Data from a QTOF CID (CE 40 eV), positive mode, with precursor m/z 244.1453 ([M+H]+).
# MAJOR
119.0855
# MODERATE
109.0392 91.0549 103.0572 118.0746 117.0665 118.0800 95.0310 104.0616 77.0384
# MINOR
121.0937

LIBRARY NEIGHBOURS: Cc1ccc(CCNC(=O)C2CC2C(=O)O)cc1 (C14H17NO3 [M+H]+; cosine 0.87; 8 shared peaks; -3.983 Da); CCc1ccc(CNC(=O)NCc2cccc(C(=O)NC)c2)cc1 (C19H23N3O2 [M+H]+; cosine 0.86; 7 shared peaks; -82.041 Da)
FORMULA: C14H17N3O
FRAGMENTS: 119.0855 C9H11+, 109.0392 C5H5N2O+, 104.0616 C8H8+, 91.0549 C7H7+, 77.0384 C6H5+
SMILES: Cc1ccc(CNC(=O)c2cc(C)n[nH]2)c(C)c1
